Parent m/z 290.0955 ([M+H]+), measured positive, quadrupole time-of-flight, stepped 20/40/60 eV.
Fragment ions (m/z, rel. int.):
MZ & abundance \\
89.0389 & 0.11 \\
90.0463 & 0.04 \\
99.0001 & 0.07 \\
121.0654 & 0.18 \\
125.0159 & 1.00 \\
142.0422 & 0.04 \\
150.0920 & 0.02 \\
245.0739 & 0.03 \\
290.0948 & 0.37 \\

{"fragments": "142.0422 C7H9ClN+, 125.0159 C7H6Cl+, 121.0654 C8H9O+, 90.0463 C7H6+, 89.0389 C7H5+", "formula": "C16H16ClNO2", "rdbe": "9", "smiles": "c1cc(CC(=O)NCc2cccc(Cl)c2)ccc1OC"}
